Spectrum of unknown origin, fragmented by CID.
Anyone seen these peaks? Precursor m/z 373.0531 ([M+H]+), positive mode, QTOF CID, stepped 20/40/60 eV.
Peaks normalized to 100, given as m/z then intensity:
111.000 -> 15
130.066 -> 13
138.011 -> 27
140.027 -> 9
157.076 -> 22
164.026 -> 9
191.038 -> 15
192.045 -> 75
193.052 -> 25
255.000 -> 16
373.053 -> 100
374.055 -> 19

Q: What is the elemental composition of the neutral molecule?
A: C17H13ClN4O2S
Q: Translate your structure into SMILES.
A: Cc1c(S(=O)(=O)Nc2ccccc2C#N)cnn1-c1ccccc1Cl
